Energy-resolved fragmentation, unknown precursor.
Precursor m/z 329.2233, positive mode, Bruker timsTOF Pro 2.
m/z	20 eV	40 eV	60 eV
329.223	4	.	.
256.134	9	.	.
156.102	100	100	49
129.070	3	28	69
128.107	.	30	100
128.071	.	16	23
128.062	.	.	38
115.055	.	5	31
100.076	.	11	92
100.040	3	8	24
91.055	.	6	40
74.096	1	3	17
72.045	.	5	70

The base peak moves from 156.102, C8H14NO2+, at the lowest energy to 128.107, C7H14NO+, at the highest.
Precursor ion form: [M+H]+. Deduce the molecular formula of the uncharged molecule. C20H28N2O2. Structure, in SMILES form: CCN(CC)C(=O)CCC(=O)N1CC2(CCC2)C1c1ccccc1.
